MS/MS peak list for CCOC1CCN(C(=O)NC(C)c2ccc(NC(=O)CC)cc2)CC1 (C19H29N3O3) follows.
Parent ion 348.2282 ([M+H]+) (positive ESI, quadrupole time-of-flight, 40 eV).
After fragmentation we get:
120.081:100 176.108:11 84.081:6 128.071:5 121.065:2 156.102:2 103.055:2
